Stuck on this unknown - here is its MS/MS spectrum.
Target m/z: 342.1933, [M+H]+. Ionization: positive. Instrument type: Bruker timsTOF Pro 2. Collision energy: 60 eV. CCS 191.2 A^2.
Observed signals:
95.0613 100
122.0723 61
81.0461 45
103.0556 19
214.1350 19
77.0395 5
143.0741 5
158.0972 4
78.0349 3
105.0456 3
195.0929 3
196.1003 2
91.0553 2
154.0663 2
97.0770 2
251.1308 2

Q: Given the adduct [M+H]+, what is the neutral mass? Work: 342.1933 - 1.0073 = 341.1860 Da.
Filtering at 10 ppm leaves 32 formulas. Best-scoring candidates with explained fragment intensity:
C18H23N5O2 +2.5 ppm, 100%
C15H27N5O2S -7.4 ppm, 99%
C13H21F2N9 -8.1 ppm, 99%
C23H23N3 -9.3 ppm, 99%
C16H22F3N5 +9.7 ppm, 98%
Same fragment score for C18H23N5O2 and C23H23N3; reported formula C18H23N5O2 (error +2.5 ppm, RDBE 10).
Annotated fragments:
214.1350 C13H16N3+, loss of C5H8N2O2
143.0741 C10H9N+, loss of C8H15N4O2
122.0723 C6H8N3+, loss of C12H16N2O2
103.0556 C8H7+, loss of C10H17N5O2
95.0613 C5H7N2+, loss of C13H17N3O2
81.0461 C4H5N2+, loss of C14H19N3O2
77.0395 C6H5+, loss of C12H19N5O2; phenyl
Fragment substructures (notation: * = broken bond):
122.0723 *c1cc(C)nc(NC)n1
103.0556 *C(*)Cc1ccccc1
95.0613 *c1cc(C)nc(*)n1
77.0395 *c1ccccc1
The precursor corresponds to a C18H23N5O2 species with structure O=C(C(Cc1ccccc1)NC(=O)c1cc(C)nc(NC)n1)N(C)C.
